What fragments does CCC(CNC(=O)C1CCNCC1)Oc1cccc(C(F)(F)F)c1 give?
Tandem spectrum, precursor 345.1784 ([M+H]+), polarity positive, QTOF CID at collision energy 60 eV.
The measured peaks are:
[67.0542,7] = C5H7+, [68.0497,10] = C4H6N+, [69.0335,4] = C4H5O+, [77.0386,20] = C6H5+, [78.0339,4] = C5H4N+, [80.0494,3] = C5H6N+, [82.0649,7] = C5H8N+, [84.0444,6] = C4H6NO+, [84.0809,100] = C5H10N+, [93.0575,11] = C6H7N+, [94.0651,60] = C6H8N+, [112.0761,49] = C6H10NO+, [127.0360,2], [145.0264,10] = C7H4F3+
Collision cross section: 177.9
